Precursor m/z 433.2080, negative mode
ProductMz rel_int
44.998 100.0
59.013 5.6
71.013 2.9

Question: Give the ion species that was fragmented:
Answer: [M+HCOO]-
Question: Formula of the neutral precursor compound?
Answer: C19H32O8
Question: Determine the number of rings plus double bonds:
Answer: 4
Question: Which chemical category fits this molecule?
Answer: Lipids and lipid-like molecules > Prenol lipids
Question: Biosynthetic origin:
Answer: Terpenoids; Apocarotenoids
Question: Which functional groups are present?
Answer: ketone, alcohol, glycoside
Question: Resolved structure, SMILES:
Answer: CC(=O)C=CC1(O)C(C)CC(OC2OC(CO)C(O)C(O)C2O)CC1(C)C
Question: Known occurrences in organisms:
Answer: Breynia fruticosa, Boscia salicifolia
Question: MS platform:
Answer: Orbitrap ID-X
Question: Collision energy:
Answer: 60% (normalized)
